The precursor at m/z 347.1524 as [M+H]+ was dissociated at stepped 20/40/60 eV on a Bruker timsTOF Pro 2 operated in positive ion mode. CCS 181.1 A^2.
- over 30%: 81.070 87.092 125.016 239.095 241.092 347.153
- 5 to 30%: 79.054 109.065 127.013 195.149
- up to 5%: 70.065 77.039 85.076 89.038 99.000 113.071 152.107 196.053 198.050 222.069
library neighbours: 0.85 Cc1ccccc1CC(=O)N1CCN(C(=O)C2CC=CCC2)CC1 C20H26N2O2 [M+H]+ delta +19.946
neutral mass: 346.1448
formula: C19H23ClN2O2
precursor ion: C19H24ClN2O2+
fragments: 239.095 C12H16ClN2O+; 125.016 C7H6Cl+; 81.070 C6H9+
diagnostic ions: 125.016 = chlorobenzyl, 77.039 = phenyl
groups: amide; benzene ring; piperazine; aryl chloride
smiles: C1CN(C(=O)C2CC=CCC2)CCN1C(=O)Cc1ccc(Cl)cc1
name: 2-(4-chlorophenyl)-1-[4-(cyclohex-3-ene-1-carbonyl)piperazin-1-yl]ethan-1-one
